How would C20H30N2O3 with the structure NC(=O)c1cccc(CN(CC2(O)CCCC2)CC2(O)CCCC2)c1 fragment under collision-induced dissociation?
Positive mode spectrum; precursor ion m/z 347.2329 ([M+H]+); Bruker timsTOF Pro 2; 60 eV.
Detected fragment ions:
HIGH: 106.0662 [C7H8N+], 134.0608 [C8H8NO+] | MID: 77.0399 [C6H5+], 79.0556 [C6H7+], 81.0713 [C6H9+], 110.0977 [C7H12N+], 116.0505 [C8H6N+] | LOW: 78.0349, 80.0504, 91.0554 [C7H7+], 92.0505 [C6H6N+], 107.0500 [C7H7O+], 135.0928 [C8H11N2+]
Collision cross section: 184.0
